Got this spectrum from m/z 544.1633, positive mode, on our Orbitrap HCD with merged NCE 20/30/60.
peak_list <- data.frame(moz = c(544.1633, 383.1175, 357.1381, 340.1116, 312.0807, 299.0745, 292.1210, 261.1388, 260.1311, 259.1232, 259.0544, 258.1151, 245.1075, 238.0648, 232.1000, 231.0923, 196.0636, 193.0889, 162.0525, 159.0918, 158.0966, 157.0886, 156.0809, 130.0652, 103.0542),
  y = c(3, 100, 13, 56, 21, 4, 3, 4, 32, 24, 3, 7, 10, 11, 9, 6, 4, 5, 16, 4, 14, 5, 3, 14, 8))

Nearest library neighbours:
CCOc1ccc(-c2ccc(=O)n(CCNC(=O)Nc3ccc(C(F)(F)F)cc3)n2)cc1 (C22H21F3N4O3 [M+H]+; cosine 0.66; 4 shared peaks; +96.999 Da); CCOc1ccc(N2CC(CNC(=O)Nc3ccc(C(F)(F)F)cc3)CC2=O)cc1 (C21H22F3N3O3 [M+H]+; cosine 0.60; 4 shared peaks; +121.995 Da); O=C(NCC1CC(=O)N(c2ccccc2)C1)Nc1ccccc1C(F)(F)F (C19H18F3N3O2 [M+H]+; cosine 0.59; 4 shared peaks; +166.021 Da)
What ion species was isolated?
[M+H]+
Molecular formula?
C26H24F3N5O3S
Which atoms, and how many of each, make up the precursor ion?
C26H25F3N5O3S+
Structure, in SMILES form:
NS(=O)(=O)c1ccc(-n2nc(CCCNC(=O)Nc3ccc(C(F)(F)F)cc3)cc2-c2ccccc2)cc1
What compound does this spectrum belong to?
PTUPB
